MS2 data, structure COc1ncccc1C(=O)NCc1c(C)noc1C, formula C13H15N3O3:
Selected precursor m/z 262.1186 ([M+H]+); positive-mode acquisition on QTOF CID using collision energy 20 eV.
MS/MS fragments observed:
>30% at m/z 110.060 [C6H8NO+] 136.040 [C7H6NO2+] 165.066 [C8H9N2O2+].
5-30% at m/z 68.050 [C4H6N+] 98.060 [C5H8NO+] 153.067 [C7H9N2O2+] 262.119 [C13H16N3O3+].
<5% at m/z 233.092.
